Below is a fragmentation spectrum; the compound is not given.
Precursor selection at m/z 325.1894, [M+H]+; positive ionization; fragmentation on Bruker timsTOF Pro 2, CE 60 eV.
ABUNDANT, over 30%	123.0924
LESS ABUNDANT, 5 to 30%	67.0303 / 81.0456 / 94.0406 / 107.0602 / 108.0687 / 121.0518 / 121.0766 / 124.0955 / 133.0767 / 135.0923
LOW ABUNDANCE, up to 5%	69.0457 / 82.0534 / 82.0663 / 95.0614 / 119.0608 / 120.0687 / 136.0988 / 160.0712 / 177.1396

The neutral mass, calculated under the [M+H]+ assumption, is 325.1894 - 1.0073 = 324.1821 Da.
The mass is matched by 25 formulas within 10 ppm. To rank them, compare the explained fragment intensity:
C13H21FN8O -0.3 ppm, 82%
C15H25ClN6 -2.5 ppm, 80%
C16H20N8 +3.2 ppm, 80%
Coverage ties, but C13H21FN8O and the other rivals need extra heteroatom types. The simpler C16H20N8 is right (+3.2 ppm; RDBE 11).
Key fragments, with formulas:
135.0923 C8H11N2+, loss of C8H10N6
133.0767 C8H9N2+, loss of C8H12N6
123.0924 C7H11N2+, loss of C9H10N6
121.0766 C7H9N2+, loss of C9H12N6
108.0687 C6H8N2+, loss of C10H13N6
107.0602 C6H7N2+, loss of C10H14N6
82.0534 C4H6N2+, loss of C12H15N6
81.0456 C4H5N2+, loss of C12H16N6
67.0303 C3H3N2+, loss of C13H18N6
Fragment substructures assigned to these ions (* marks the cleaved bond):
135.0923 *C(*)c1nccn1CC1CC1
133.0767 *C(*)c1nccn1CC1CC1
123.0924 *c1nccn1CC1CC1
121.0766 *c1nccn1CC1CC1
With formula C16H20N8, the structure that explains the spectrum is CC1(C)CN(c2nccn3nnnc23)C1c1nccn1CC1CC1.
